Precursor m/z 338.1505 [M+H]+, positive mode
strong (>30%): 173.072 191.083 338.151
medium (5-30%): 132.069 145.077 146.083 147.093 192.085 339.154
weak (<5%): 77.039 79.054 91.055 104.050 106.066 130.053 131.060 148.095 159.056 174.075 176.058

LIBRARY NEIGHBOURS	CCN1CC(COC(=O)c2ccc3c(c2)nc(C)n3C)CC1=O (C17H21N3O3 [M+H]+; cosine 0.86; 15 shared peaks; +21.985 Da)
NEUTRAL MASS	337.1426
FORMULA	C19H19N3O3
FRAGMENTS	191.083 C10H11N2O2+; 173.072 C10H9N2O+; 145.077 C9H9N2+
SMILES	Cc1nc2cc(C(=O)OCC(=O)NCc3ccccc3)ccc2n1C
INSTRUMENT	Bruker timsTOF Pro 2
COLLISION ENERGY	20/40/60 eV combined
CCS	194.4
